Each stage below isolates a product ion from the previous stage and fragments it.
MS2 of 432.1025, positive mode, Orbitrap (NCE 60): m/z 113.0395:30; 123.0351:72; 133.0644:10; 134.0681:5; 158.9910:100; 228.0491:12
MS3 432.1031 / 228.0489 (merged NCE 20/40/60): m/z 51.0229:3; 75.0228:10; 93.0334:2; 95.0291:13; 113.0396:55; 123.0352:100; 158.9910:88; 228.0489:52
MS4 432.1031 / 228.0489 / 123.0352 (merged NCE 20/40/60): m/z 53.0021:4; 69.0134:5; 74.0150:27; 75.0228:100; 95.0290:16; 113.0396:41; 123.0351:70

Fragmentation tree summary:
C20H19FN3O5S+, minus C10H8N2O3 gives C10H11FNO2S+, minus C7H2F gives C3H9NO2S+
Adduct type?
[M+H]+
Write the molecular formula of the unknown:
C20H18FN3O5S
Predicted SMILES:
CN1C(=O)c2cccc(NC(=O)C3CCCN3S(=O)(=O)c3ccc(F)cc3)c2C1=O
